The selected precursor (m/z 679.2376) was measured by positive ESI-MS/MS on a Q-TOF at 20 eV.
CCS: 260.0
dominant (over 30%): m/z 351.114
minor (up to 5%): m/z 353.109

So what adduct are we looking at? [2M+Na]+. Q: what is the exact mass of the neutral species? 328.1245. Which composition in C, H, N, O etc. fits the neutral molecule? C18H20N2O2S.
